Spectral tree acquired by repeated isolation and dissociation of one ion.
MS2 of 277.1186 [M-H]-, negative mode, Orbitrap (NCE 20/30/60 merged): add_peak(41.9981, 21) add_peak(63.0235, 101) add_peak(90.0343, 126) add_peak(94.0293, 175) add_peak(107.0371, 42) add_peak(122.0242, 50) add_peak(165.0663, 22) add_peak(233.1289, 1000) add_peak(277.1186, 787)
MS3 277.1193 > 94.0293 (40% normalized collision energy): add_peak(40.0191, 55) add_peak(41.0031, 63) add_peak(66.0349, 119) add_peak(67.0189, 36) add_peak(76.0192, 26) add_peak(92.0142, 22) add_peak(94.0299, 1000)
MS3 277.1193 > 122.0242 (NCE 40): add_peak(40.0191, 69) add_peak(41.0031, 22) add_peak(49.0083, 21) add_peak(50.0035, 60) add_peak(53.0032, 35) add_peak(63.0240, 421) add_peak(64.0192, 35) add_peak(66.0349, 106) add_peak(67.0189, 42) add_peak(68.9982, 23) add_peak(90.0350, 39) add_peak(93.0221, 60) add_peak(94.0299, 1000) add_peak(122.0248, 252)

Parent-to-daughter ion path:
C14H17N2O4- -(C9H13NO3)-> C5H4NO-
C14H17N2O4- -(C8H13NO2)-> C6H4NO2-
1. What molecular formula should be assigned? C14H18N2O4
2. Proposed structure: C1CCN(C(=O)c2cncc(COC)c2)CC1C(=O)O
